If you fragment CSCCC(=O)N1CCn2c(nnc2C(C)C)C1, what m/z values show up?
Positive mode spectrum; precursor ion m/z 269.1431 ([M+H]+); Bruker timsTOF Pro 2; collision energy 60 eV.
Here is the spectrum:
mass	70.0653	75.0263	96.0555	112.0868	122.0714	124.0872	138.1032	165.1145
relative abundance	68	77	34	49	27	77	100	66
